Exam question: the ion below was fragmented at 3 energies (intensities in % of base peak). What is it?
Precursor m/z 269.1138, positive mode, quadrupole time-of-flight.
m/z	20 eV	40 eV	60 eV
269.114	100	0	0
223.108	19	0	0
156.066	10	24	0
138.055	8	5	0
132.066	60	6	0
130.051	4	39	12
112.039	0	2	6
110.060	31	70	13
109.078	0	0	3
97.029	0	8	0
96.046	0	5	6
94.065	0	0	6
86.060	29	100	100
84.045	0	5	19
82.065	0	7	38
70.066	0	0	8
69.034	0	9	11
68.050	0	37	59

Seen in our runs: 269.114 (C12H17N2O5+) tops the low-energy scan, 86.060 (C4H8NO+) tops the high-energy scan.
1. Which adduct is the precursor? [M+H]+
2. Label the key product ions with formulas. 223.108 C11H15N2O3+, 156.066 C7H10NO3+, 132.066 C5H10NO3+, 130.051 C5H8NO3+, 110.060 C6H8NO+, 86.060 C4H8NO+, 84.045 C4H6NO+, 82.065 C5H8N+
3. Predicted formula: C12H16N2O5
4. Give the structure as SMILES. Cc1noc(C)c1CC(=O)N1CCOCC1C(=O)O
